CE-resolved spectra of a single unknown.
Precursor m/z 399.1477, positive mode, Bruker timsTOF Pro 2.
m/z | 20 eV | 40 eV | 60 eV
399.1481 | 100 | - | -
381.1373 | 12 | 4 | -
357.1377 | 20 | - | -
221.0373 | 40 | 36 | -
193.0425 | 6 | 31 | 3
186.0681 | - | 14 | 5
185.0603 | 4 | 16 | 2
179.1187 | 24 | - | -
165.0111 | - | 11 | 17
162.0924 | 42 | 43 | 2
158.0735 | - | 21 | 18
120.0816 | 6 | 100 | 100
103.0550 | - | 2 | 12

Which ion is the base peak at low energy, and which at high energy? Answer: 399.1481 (C22H24ClN2O3+) and 120.0816 (C8H10N+), respectively.
Note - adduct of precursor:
[M+H]+
MS2 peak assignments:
381.1373 C22H22ClN2O2+; 357.1377 C20H22ClN2O2+; 221.0373 C12H10ClO2+; 193.0425 C11H10ClO+; 185.0603 C12H9O2+; 179.1187 C10H15N2O+; 165.0111 C9H6ClO+; 162.0924 C10H12NO+
Neutral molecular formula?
C22H23ClN2O3
Molecular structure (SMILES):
CC(=O)Nc1ccc(CCNC(=O)C2CC23CCOc2ccc(Cl)cc23)cc1
